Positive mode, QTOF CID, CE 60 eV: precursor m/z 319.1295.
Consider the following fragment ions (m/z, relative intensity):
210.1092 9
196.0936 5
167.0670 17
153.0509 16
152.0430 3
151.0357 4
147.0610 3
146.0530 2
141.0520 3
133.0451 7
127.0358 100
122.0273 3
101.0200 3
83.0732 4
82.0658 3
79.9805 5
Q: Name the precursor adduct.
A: [M+H]+
Q: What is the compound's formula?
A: C14H20F2N2O2S
Q: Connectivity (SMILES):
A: NS(=O)(=O)CCCN1CCCC(c2cc(F)ccc2F)C1
